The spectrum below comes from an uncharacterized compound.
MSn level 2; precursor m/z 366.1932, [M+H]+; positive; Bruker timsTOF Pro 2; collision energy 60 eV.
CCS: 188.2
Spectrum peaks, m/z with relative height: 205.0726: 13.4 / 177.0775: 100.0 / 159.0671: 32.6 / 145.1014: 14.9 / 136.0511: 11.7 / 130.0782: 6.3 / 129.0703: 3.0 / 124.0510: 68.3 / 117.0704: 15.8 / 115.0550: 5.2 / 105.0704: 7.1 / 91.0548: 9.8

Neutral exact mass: 365.1852. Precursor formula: C20H24N5O2+. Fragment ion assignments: 205.0726 C9H9N4O2+; 177.0775 C8H9N4O+; 159.0671 C8H7N4+; 145.1014 C11H13+; 130.0782 C10H10+; 117.0704 C9H9+; 105.0704 C8H9+; 91.0548 C7H7+. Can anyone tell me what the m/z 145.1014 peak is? C11H13+. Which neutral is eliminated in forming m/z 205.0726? C11H15N. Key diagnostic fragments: 91.0548 = benzyl/tropylium. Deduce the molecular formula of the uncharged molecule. C20H23N5O2. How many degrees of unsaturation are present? 12. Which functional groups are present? amide; benzene ring; pyrazole; pyrimidine. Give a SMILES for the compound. Cn1ncc2c(=O)[nH]c(CCC(=O)NCC3CCCc4ccccc43)nc21.
